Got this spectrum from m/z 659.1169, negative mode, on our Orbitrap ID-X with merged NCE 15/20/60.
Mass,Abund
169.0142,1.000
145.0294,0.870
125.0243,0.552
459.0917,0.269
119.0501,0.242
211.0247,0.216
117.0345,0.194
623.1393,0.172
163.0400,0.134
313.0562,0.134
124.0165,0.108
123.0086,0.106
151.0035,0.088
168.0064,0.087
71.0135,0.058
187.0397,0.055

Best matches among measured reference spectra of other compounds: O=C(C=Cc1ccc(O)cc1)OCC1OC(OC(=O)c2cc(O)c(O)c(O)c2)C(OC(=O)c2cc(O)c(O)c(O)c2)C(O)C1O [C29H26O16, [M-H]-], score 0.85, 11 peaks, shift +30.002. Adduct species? [M+Cl]-. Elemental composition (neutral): C31H28O14. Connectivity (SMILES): O=C(C=Cc1ccc(O)cc1)OCC1OC(OC(=O)c2cc(O)c(O)c(O)c2)C(OC(=O)C=Cc2ccc(O)cc2)C(O)C1O.
